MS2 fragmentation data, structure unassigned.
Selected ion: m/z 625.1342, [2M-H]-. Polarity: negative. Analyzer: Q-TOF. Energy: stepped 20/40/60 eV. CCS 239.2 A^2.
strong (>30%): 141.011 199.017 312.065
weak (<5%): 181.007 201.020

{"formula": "C14H16ClNO5", "smiles": "Cc1c(Cl)cccc1OCC(=O)N1CCOCC1C(=O)O", "name": "4-[2-(3-chloro-2-methylphenoxy)acetyl]morpholine-3-carboxylic acid"}
